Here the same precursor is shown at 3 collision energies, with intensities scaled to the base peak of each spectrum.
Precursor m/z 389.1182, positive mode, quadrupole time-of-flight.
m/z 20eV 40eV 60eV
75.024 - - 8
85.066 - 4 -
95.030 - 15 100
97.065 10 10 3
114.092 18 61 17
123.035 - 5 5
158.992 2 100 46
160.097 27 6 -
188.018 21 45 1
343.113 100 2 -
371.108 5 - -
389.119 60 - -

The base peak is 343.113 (C15H20FN2O4S+) when the collision energy is low and 95.030 (C6H4F+) when it is high.
Q: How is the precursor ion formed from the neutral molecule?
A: [M+H]+
Q: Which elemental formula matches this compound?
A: C16H21FN2O6S
Q: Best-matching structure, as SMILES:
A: O=C(CCNS(=O)(=O)c1ccc(F)cc1)NC(C(=O)O)C1CCCOC1
Q: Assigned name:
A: 2-[3-(4-fluorobenzenesulfonamido)propanamido]-2-(oxan-3-yl)acetic acid
